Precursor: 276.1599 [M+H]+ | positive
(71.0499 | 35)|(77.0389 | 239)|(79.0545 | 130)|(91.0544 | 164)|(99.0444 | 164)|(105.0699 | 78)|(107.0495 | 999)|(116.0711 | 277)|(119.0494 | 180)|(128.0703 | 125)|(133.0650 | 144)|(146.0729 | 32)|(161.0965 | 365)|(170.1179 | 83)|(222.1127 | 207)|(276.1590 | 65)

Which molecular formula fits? C16H21NO3
Calculated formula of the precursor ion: C16H22NO3+
Give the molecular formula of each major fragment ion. 222.1127 C12H16NO3+, 161.0965 C11H13O+, 116.0711 C5H10NO2+, 107.0495 C7H7O+, 77.0389 C6H5+
Are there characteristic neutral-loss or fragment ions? 91.0544 = benzyl/tropylium; 77.0389 = phenyl
Deduced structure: C1CC1COc1ccccc1CNC(=O)C1CCOC1
MS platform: Bruker timsTOF Pro 2
Collision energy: 20/40/60 eV combined
Collision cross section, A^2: 163.4
